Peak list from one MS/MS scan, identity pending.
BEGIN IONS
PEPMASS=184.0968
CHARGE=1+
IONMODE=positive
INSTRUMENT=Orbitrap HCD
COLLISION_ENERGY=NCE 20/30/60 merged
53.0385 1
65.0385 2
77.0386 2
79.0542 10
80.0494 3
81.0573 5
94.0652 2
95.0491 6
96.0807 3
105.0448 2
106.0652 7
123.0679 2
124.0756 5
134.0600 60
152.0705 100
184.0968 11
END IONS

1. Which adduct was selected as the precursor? [M+H]+
2. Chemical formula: C9H13NO3
3. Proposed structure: COCc1c(CO)cnc(C)c1O
4. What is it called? Ginkgotoxin
5. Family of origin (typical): Ginkgoaceae
